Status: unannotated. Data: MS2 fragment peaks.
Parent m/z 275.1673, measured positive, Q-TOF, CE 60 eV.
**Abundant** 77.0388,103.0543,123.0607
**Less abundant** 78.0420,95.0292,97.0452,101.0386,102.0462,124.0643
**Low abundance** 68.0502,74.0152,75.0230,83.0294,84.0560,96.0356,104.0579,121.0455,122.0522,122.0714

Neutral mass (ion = [M+H]+): 275.1673 - 1.0073 = 274.1600 Da.
10 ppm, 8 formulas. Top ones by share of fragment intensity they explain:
C12H20F2N4O -1.8 ppm, 79%
C15H19FN4 +2.4 ppm, 93%
C12H23FN4S -9.9 ppm, 74%
Formula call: C15H19FN4 | +2.4 ppm | RDBE 8
Assign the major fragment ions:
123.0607 C8H8F+, loss of C7H12N4
121.0455 C8H6F+, loss of C7H14N4
103.0543 C8H7+, loss of C7H13FN4
101.0386 C8H5+, loss of C7H15FN4
97.0452 C6H6F+, loss of C9H14N4
95.0292 C6H4F+, loss of C9H16N4
77.0388 C6H5+, loss of C9H15FN4; phenyl
Substructure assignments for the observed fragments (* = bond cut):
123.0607 *Cc1ccc(F)c(C)c1
121.0455 *Cc1ccc(F)c(C)c1
103.0543 *Cc1ccc(*)c(C)c1
101.0386 *Cc1ccc(*)c(C)c1
Result: 3-{1-[(4-fluoro-3-methylphenyl)methyl]pyrrolidin-3-yl}-5-methyl-1H-1,2,4-triazole | C15H19FN4 | Cc1nc(C2CCN(Cc3ccc(F)c(C)c3)C2)n[nH]1
